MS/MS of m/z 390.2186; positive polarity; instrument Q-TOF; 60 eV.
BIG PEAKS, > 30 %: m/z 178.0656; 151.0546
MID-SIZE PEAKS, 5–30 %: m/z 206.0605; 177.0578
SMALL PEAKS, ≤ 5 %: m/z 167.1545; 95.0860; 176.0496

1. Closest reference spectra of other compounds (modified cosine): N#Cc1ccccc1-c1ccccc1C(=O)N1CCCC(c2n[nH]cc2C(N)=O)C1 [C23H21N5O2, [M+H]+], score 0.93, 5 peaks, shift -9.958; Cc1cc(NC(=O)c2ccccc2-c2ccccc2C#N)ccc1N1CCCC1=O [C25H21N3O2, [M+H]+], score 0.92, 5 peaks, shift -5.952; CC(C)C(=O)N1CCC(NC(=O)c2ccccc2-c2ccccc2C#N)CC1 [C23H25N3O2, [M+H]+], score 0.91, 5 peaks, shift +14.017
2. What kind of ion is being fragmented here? [M+H]+
3. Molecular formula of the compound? C24H27N3O2
4. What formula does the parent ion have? C24H28N3O2+
5. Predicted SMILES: c1cccc(-c2ccccc2C(=O)NCC2(CC(=O)NC)CCCCC2)c1C#N
